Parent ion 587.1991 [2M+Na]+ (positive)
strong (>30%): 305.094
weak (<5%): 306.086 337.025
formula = C13H18N2O3S
instrument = Bruker timsTOF Pro 2
collision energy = 40 eV
ccs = 244.4
